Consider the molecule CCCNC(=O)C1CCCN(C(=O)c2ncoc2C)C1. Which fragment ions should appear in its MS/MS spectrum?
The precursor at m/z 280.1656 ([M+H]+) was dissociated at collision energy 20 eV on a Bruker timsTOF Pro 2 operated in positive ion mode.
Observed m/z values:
Mz 153.139 Int 100 <C9H17N2+>
Mz 221.092 Int 81 <C11H13N2O3+>
Mz 280.166 Int 77 <C14H22N3O3+>
Mz 110.024 Int 61 <C5H4NO2+>
Mz 262.155 Int 14 <C14H20N3O2+>
Mz 193.098 Int 11 <C10H13N2O2+>
Mz 220.109 Int 8 <C11H14N3O2+>
Mz 197.129 Int 3 <C10H17N2O2+>
Mz 151.087 Int 2 <C8H11N2O+>
